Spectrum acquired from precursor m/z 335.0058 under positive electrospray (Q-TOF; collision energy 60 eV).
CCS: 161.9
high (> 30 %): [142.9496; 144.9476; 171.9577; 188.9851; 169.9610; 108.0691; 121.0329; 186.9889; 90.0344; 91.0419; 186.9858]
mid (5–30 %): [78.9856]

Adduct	[M+H]+
Formula	C11H15BrN2O3S
Smiles	Cc1nc(NC(=O)CCCS(C)(=O)=O)ccc1Br
